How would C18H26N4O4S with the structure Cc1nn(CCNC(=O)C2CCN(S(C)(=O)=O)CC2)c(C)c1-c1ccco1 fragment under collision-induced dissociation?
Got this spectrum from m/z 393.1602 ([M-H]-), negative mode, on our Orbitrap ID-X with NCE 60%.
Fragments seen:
strong (>30%): 161.071 133.076 93.996
medium (5-30%): 146.047 131.061 78.985 78.973 63.962
